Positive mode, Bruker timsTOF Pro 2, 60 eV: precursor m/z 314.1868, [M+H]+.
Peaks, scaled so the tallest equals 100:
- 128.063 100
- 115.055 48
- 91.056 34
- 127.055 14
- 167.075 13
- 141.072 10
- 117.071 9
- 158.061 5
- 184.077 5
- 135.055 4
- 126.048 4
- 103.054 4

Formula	C18H23N3O2
Smiles	CN1CC(NC(=O)N2CCC=C(c3ccccc3)C2)CCC1=O
